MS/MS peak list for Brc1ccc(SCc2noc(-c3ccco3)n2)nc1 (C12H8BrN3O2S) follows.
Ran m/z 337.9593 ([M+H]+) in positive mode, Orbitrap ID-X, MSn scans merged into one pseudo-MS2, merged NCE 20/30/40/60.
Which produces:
Large (>30%): 57.0209 94.0287 95.0127 150.0423 173.9549 189.9320 226.9274
Medium (5-30%): 76.0181 95.0365 112.0393 144.9522 149.0346 155.9442 182.9553 199.9163 337.9593
